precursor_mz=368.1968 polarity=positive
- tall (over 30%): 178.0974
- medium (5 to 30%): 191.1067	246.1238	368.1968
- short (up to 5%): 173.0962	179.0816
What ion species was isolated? [M+H]+
Possible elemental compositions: C21H25N3O3 (-0.2 ppm), C13H27ClFN7O2 (-1.0 ppm), C15H31Cl2N5O (-2.8 ppm); 23 CHNOPSFCl formulas within 5 ppm
Elemental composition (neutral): C21H25N3O3
Write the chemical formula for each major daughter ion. 246.1238 C13H16N3O2+, 191.1067 C12H15O2+, 178.0974 C9H12N3O+
Structure, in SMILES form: C(CCOc1ccc(C)c(C)c1)C(=O)N1CCCc2ccc(C(N)=O)nc21
Instrument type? Orbitrap ID-X
Energy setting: 20% (normalized)
